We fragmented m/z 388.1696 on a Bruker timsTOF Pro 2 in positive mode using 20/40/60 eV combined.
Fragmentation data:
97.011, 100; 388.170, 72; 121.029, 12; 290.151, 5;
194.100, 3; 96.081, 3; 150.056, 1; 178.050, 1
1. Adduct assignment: [M+H]+
2. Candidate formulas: C20H25N3O3S (+1.7 ppm), C19H30ClNO3S (-3.0 ppm), C11H24F2N7O4P (+7.2 ppm), C16H29Cl2F2N3O (-8.4 ppm); 94 CHNOPSFCl formulas within 10 ppm
3. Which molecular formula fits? C20H25N3O3S
4. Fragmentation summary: 290.151 C15H20N3O3+; 121.029 C7H5O2+; 97.011 C5H5S+
5. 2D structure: C1CC(CNC(=O)c2ccccc2OCC(N)=O)CCN1Cc1cccs1
